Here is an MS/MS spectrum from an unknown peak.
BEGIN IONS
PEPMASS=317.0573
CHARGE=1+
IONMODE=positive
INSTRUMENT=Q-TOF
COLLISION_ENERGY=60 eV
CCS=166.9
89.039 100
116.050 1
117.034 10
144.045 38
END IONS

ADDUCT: [M+H]+
PRECURSOR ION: C13H12F3N2O2S+
FORMULA: C13H11F3N2O2S
RDBE: 8
SMILES: O=C(NCCSC(F)(F)F)c1cc2ccccc2c(=O)[nH]1
